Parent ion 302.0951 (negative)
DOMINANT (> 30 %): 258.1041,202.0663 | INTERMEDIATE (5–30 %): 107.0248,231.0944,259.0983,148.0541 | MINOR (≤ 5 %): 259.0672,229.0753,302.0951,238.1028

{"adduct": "[M-H]-", "candidate_formulas": "C15H14FN3O3 (+1.5 ppm), C8H22N3O5PS (+2.0 ppm), C12H21ClF3NS (-3.8 ppm), C10H14F5N3O2 (+5.8 ppm); 47 CHNOPSFCl formulas within 10 ppm", "formula": "C15H14FN3O3", "fragments": "259.0983 C13H13N3O3-, 107.0248 C5H3N2O-", "rdbe": "10", "smiles": "Cn1cc(C(=O)N2CCc3cc(F)c(C(=O)O)cc3C2)cn1", "name": "6-fluoro-2-(1-methyl-1H-pyrazole-4-carbonyl)-1,2,3,4-tetrahydroisoquinoline-7-carboxylic acid", "instrument": "Bruker timsTOF Pro 2", "collision_energy": "20 eV", "ccs": "187.3"}
